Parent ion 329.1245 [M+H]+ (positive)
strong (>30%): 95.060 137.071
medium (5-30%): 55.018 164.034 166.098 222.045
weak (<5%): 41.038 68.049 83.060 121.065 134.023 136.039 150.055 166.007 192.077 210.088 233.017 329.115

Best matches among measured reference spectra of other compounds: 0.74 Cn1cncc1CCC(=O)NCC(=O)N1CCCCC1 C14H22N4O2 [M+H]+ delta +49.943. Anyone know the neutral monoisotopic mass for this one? 328.1172. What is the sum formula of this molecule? C16H16N4O4. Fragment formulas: 137.071 C7H9N2O+; 95.060 C5H7N2+; 55.018 C3H3O+. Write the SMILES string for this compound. O=C(Nc1ccc2c(c1)OCO2)N1CC(c2nc(C3CC3)no2)C1. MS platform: Orbitrap ID-X. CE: NCE 30.
